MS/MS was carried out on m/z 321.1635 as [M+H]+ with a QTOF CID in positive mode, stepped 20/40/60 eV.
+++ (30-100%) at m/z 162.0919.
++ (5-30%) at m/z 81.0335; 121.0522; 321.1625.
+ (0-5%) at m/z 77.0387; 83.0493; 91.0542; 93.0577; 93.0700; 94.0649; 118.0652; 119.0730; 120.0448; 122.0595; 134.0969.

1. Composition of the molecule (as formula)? C17H24N2O2S
2. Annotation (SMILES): Cc1cc(C(=O)N2CCSC3COCCC32)c(C)n1C1CC1
